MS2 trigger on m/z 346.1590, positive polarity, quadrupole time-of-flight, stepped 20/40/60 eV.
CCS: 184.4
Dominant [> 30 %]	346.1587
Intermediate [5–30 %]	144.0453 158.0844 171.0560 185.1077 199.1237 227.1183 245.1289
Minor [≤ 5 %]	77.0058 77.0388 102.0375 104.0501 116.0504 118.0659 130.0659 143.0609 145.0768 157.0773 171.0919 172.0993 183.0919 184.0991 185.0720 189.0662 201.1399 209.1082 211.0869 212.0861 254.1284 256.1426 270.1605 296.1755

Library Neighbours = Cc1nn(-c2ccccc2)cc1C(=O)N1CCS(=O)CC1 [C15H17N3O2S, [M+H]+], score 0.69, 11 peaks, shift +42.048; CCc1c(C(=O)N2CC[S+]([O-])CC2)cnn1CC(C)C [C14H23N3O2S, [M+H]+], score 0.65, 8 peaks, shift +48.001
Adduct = [M+H]+
Neutral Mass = 345.1511
Formula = C18H23N3O2S
Fragments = 227.1183 C14H15N2O+; 199.1237 C13H15N2+; 185.1077 C12H13N2+; 171.0560 C10H7N2O+; 145.0768 C9H9N2+
Name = 4-(3-tert-butyl-1-phenyl-1H-pyrazole-4-carbonyl)-1lambda4-thiomorpholin-1-one
Smiles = CC(C)(C)c1nn(-c2ccccc2)cc1C(=O)N1CCS(=O)CC1
